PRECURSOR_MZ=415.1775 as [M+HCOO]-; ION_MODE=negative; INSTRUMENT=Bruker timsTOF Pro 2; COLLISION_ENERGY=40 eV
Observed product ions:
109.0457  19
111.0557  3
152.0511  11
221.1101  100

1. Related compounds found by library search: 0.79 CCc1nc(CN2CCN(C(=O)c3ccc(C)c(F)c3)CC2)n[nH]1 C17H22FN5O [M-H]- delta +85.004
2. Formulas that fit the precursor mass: C20H23FN4O2 (-3.3 ppm), C12H28Cl2N8O (+8.1 ppm), C19H28ClFN2O2 (-8.2 ppm), C15H31O8P (+9.8 ppm); 64 CHNOPSFCl formulas within 10 ppm
3. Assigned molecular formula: C20H23FN4O2
4. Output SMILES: Cc1ccc(C(=O)N2CCN(C(=O)NCc3ccncc3C)CC2)cc1F
